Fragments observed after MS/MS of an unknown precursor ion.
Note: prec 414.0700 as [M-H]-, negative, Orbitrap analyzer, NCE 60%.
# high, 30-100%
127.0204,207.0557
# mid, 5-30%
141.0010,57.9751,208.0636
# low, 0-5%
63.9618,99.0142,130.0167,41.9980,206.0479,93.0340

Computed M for [M-H]-: 414.0700 + 1.0073 = 415.0773
We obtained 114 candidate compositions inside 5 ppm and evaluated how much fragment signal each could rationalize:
C18H17N5O3S2 0.0 ppm, 100%
C12H16F3N5O6S -0.2 ppm, 100%
C10H18F5N5O3S2 +0.4 ppm, 100%
Fragment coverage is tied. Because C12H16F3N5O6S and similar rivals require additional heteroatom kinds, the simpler C18H17N5O3S2 is chosen (0.0 ppm; RDBE 13).
How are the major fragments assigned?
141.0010 C6H5O2S-, loss of C12H11N5OS
63.9618 O2S-, loss of C18H16N5OS
Structural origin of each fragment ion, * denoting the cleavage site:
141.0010 *S(=O)(=O)c1ccccc1
It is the C18H17N5O3S2 compound drawn as CCc1nnc2sc(-c3ccc(OC)c(NS(=O)(=O)c4ccccc4)c3)nn12.
